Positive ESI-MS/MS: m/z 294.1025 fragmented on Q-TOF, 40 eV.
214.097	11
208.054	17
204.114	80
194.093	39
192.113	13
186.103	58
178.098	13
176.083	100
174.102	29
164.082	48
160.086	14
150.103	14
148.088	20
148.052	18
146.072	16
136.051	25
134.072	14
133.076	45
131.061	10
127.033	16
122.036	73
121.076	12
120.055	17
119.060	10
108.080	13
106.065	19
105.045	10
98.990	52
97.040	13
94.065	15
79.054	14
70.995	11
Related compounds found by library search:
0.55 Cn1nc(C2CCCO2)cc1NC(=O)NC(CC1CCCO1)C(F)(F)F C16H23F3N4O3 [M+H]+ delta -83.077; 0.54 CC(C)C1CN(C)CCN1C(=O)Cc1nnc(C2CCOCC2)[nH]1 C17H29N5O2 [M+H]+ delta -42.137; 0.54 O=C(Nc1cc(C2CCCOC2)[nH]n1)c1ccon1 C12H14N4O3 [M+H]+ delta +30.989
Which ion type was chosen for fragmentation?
[M+H]+
Formula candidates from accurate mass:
C12H21ClNO3P (+1.6 ppm), C12H15N5O2S (+2.0 ppm), C7H15F4N5OS (+6.4 ppm), C9H19N5O2S2 (-9.5 ppm); 34 CHNOPSFCl formulas within 10 ppm
What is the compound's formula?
C12H15N5O2S
Label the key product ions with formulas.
176.083 C9H10N3O+, 164.082 C8H10N3O+, 122.036 C5H4N3O+
Which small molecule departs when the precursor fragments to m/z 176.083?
C3H6N2OS
Substructure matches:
amide, pyrazole
Suggested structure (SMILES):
n1nc(C)c(C(=O)Nc2cc(C3CCOCC3)[nH]n2)s1
Best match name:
4-methyl-N-[5-(oxan-4-yl)-1H-pyrazol-3-yl]-1,2,3-thiadiazole-5-carboxamide
